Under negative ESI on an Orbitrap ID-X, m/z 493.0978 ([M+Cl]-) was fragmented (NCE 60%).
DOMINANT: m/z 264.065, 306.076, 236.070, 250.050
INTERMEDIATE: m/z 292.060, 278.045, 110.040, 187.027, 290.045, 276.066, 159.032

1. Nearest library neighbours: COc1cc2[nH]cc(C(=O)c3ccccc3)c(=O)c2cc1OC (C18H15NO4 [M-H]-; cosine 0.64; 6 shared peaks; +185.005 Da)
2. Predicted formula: C26H19FN2O5
3. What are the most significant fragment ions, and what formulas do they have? 306.076 C18H12NO4-, 290.045 C17H8NO4-, 278.045 C16H8NO4-, 276.066 C17H10NO3-
4. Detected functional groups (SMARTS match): amide, ketone, benzene ring, pyridine, aryl fluoride
5. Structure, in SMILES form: O=C(Cn1cc(C(=O)c2ccccc2)c(=O)c2cc3c(cc21)OCCO3)Nc1ccc(F)cc1
